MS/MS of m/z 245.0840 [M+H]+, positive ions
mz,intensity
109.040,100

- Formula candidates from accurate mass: C12H9FN4O (+2.8 ppm), C12H12N4S (-6.3 ppm), C13H18Cl2 (-7.5 ppm); 22 CHNOPSFCl formulas within 10 ppm
- Neutral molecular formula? C12H9FN4O
- SMILES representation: Cc1cc(-c2nc(-c3ccccc3F)no2)[nH]n1
- Which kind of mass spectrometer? Bruker timsTOF Pro 2
- Which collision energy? 60 eV
- CCS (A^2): 146.7
